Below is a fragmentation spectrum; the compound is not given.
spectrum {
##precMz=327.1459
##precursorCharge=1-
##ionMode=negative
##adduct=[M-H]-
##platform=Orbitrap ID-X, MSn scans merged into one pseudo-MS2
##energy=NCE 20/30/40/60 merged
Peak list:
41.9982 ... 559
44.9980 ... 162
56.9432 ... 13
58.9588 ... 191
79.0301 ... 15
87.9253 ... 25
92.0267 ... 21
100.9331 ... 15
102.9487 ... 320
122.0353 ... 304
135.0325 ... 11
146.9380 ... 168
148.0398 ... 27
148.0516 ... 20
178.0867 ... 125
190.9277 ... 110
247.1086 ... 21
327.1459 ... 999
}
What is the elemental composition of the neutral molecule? C17H20N4O3. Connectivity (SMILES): N(CCNC(=O)c1cnccn1)C(=O)c1ccc(OC(C)C)cc1.
